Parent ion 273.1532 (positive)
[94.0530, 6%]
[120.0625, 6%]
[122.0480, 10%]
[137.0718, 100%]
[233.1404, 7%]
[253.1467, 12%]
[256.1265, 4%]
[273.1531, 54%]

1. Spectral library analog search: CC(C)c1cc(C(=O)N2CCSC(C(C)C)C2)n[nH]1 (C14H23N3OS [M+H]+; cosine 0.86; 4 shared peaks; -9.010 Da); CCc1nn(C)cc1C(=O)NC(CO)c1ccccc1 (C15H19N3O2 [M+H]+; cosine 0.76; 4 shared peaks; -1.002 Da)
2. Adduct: [M+H]+
3. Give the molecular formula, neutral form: C12H18F2N4O
4. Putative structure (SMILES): CC(C)c1cc(C(=O)NC2CNCCC2(F)F)n[nH]1
5. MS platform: Bruker timsTOF Pro 2
6. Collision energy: 20/40/60 eV combined
7. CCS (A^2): 164.3
